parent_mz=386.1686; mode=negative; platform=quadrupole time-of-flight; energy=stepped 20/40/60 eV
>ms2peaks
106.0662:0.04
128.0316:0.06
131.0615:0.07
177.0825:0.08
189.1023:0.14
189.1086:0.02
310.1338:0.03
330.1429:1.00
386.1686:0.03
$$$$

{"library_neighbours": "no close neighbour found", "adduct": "[M-H]-", "formula": "C21H23F2N3O2", "fragments": "330.1429 C18H18F2N3O-; 189.1023 C11H13N2O-; 177.0825 C10H10FN2-", "smiles": "CCC(=O)N(C)c1ccccc1C(=O)NC1CCN(c2c(F)cccc2F)C1"}
